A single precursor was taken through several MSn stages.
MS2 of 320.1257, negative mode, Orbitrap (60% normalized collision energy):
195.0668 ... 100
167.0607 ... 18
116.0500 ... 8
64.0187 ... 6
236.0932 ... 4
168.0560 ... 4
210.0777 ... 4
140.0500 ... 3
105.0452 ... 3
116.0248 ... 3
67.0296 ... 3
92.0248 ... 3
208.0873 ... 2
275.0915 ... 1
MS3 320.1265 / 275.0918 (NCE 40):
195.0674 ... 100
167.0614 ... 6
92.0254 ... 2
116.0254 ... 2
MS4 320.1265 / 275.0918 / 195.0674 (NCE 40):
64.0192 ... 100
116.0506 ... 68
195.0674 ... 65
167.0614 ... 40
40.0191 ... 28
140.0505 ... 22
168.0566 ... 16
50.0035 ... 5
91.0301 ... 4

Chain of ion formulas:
C16H14N7O-, minus C2H5O gives C14H9N7-, minus C3H2N3 gives C11H7N4-
Question: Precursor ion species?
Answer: [M-H]-
Question: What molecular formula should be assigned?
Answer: C16H15N7O
Question: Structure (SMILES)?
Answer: OCCn1cc(Nc2ccc3nnc(-c4ccccc4)n3n2)cn1
